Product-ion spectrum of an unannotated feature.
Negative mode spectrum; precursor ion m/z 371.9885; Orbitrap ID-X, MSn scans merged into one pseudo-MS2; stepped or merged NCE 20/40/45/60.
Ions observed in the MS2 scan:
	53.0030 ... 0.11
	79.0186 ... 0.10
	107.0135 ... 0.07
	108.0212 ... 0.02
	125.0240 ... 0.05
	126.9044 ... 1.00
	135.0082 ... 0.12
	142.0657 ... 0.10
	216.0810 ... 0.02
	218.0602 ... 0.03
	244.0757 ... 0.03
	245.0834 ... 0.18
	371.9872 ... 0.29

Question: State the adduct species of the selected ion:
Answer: [M-H]-
Question: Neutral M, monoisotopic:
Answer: 372.9964
Question: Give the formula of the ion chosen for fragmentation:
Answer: C17H11INO-
Question: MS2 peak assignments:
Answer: 245.0834 C17H11NO-, 142.0657 C10H8N-, 126.9044 I-
Question: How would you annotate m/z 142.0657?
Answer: C10H8N-
Question: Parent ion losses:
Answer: I (an iodine radical) to 245.0834
Question: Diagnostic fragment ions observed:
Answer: 126.9044 = iodide
Question: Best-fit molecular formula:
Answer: C17H12INO
Question: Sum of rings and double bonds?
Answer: 12
Question: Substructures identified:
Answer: ketone; benzene ring
Question: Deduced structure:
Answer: O=C(c1ccc(I)cc1)c1c[nH]cc1-c1ccccc1
